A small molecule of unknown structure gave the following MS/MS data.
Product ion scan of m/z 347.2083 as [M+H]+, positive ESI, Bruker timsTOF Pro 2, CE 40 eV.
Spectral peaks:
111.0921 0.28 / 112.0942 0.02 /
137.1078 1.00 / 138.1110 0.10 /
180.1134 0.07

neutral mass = 346.2005
formula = C18H26N4O3
rdbe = 8
groups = methoxy, urea, benzene ring, pyrazole
name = 1-[2-(3-methoxyphenoxy)ethyl]-3-[1-(1,3,5-trimethyl-1H-pyrazol-4-yl)ethyl]urea
smiles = c1c(OC)cccc1OCCNC(=O)NC(C)c1c(C)nn(C)c1C
